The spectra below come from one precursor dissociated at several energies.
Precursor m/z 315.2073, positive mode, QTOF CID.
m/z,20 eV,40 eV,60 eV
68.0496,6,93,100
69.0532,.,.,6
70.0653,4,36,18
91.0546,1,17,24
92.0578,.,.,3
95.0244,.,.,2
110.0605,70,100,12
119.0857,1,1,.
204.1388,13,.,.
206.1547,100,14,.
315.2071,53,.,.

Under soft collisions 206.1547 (C13H20NO+) leads; under hard collisions 68.0496 (C4H6N+) leads.
ADDUCT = [M+H]+
FORMULA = C19H26N2O2
SMILES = Cc1noc(C)c1CN1CCC(OCCCc2ccccc2)C1
